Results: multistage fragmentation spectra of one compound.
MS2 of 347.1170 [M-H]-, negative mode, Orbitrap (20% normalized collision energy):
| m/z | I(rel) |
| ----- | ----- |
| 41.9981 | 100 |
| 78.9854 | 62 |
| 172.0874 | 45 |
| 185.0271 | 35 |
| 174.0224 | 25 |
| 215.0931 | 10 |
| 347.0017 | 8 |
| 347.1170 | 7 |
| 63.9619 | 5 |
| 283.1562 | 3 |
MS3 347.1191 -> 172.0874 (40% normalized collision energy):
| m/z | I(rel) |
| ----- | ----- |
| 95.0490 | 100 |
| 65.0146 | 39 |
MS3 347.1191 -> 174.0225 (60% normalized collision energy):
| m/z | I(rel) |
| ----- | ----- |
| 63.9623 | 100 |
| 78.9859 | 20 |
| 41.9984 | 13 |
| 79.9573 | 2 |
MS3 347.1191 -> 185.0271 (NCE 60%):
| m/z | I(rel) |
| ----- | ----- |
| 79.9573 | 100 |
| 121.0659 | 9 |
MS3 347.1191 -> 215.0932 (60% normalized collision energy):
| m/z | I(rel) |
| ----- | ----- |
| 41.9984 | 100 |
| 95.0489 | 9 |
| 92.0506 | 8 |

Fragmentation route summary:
C16H19N4O3S- -(C6H9NO3S)-> C10H10N3-
C16H19N4O3S- -(C10H11N3)-> C6H8NO3S-
C16H19N4O3S- -(C5H8O2S)-> C11H11N4O-
Composition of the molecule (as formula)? C16H20N4O3S. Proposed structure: Cc1cc(NC(=O)NC2(C)CCS(=O)(=O)C2)nn1-c1ccccc1.
